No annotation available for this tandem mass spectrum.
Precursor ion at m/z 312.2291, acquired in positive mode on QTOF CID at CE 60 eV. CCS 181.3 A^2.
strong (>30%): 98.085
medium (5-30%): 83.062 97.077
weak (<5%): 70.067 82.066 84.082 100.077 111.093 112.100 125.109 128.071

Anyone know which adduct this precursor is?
[M+H]+
What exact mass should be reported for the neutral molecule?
311.2209
What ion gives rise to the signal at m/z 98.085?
C5H10N2+
Which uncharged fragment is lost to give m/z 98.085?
C11H20NO3
Molecular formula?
C16H29N3O3
DBE:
4
Output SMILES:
C1(C)CC(C)CN(C(=O)CN2CCN(C(C)C(=O)O)CC2)C1
